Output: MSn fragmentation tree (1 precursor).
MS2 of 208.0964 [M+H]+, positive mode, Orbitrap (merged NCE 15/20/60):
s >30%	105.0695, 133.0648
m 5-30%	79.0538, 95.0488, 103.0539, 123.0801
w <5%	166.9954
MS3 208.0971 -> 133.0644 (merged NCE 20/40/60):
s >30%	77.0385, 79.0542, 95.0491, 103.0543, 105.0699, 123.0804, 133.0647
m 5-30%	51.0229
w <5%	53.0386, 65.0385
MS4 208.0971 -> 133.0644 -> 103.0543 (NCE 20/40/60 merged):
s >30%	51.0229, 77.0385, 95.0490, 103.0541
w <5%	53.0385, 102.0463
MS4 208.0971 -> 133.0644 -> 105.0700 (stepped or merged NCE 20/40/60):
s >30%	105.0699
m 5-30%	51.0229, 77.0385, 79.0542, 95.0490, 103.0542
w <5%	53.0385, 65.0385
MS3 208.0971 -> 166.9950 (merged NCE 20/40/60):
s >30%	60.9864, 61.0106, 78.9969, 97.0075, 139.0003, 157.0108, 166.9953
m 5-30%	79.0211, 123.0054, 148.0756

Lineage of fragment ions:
C11H14NO3+ -(C2H5NO2)-> C9H9O+ -(CH2O)-> C8H7+
C11H14NO3+ -(C2H5NO2)-> C9H9O+ -(CO)-> C8H9+
formula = C11H13NO3
name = 3,5-dimethylbenzoic acid glycine
smiles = Cc1cc(C)cc(C(=O)NCC(=O)O)c1
